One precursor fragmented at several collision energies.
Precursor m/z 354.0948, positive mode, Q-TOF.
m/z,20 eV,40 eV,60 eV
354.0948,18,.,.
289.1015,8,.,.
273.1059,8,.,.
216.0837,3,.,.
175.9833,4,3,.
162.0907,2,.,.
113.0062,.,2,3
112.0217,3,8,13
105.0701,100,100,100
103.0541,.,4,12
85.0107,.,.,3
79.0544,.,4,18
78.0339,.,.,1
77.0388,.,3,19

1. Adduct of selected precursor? [M+H]+
2. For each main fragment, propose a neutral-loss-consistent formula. 112.0217 C5H6NS+; 105.0701 C8H9+; 103.0541 C8H7+; 79.0544 C6H7+; 77.0388 C6H5+
3. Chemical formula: C15H19N3O3S2
4. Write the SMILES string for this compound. Cc1ccc(CN(C)C(=O)NCc2ccc(S(N)(=O)=O)s2)cc1
